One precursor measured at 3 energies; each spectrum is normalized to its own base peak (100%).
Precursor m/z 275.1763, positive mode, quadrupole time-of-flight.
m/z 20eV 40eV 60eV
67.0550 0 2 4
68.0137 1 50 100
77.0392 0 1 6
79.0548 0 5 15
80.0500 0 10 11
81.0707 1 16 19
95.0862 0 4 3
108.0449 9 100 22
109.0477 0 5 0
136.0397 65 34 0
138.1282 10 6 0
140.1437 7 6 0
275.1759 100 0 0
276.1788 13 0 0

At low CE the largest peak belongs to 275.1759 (C16H23N2O2+); by high CE, 68.0137 (C3H2NO+) is largest.
1. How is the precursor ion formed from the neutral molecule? [M+H]+
2. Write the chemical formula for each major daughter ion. 138.1282 C9H16N+, 136.0397 C7H6NO2+, 108.0449 C6H6NO+, 81.0707 C6H9+, 80.0500 C5H6N+, 79.0548 C6H7+, 68.0137 C3H2NO+
3. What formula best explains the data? C16H22N2O2
4. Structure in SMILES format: C12(CCCC1)CCCN(C(=O)c1conc1C1CC1)C2
